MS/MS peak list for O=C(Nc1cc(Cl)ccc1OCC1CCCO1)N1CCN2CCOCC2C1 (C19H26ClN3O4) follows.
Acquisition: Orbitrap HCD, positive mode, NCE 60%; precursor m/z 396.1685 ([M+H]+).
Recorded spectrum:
peak_mz: 56.0494; 58.0650; 70.0286; 70.0650; 86.0599; 97.0759; 98.0599; 98.0837; 99.0915; 100.0756; 112.0756; 126.0787; 139.0866; 141.1022; 143.1179; 169.0973
Abundance: 6; 7; 2; 9; 4; 3; 3; 3; 5; 5; 2; 3; 2; 10; 100; 6
ann: C3H6N+; C3H8N+; C3H4NO+; C4H8N+; C4H8NO+; C5H9N2+; C5H8NO+; C5H10N2+; C5H11N2+; C5H10NO+; C6H10NO+; C6H10N2O+; C7H11N2O+; C7H13N2O+; C7H15N2O+; C8H13N2O2+
